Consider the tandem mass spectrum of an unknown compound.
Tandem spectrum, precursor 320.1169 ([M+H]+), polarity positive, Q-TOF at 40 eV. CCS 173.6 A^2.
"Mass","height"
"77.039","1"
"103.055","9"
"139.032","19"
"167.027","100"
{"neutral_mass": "319.1088", "precursor_ion": "C16H19ClN3O2+", "fragments": "167.027 C9H8ClO+, 139.032 C8H8Cl+, 103.055 C8H7+", "formula": "C16H18ClN3O2", "rdbe": "9", "groups": "amide; benzene ring; pyrrolidine; aryl chloride", "smiles": "Cc1noc(C2CCN(C(=O)c3cc(C)c(C)cc3Cl)C2)n1", "name": "5-[1-(2-chloro-4,5-dimethylbenzoyl)pyrrolidin-3-yl]-3-methyl-1,2,4-oxadiazole"}
